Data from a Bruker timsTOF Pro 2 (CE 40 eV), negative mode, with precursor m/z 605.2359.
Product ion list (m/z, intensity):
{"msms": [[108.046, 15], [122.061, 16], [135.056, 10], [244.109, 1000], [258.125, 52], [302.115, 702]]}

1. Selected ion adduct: [2M-H]-
2. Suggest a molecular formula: C15H17N3O4
3. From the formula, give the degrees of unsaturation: 9
4. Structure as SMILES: CCn1ccc(CC(=O)Nc2cccc(OCC(=O)O)c2)n1
5. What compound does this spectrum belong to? 2-{3-[2-(1-ethyl-1H-pyrazol-3-yl)acetamido]phenoxy}acetic acid
